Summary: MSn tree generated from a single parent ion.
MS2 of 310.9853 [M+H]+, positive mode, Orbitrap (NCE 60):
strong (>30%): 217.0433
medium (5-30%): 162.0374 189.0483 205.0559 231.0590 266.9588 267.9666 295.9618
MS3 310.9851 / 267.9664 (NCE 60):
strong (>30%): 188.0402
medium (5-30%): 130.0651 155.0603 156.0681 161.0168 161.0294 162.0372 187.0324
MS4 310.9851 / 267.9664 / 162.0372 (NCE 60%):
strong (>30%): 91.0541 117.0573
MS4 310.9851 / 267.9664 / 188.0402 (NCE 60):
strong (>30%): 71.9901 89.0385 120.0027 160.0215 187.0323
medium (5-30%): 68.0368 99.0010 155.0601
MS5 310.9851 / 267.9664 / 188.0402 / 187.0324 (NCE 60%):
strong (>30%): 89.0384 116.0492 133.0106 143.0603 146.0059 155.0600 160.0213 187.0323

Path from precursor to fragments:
C12H12BrN2OS+, minus C2H3O gives C10H9BrN2S+, minus BrH gives C10H8N2S+, minus H gives C10H7N2S+
FORMULA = C12H11BrN2OS
SMILES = COc1ccc(C2=CSC3=NCCN23)cc1Br
